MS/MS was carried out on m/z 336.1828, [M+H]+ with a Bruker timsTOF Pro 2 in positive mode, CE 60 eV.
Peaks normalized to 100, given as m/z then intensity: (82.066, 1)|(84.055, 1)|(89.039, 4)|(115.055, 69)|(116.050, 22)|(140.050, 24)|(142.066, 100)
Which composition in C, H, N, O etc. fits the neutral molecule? C19H21N5O. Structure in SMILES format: Cc1cc(C(=O)N2CCC(c3nncn3C)CC2)nc2ccccc12.
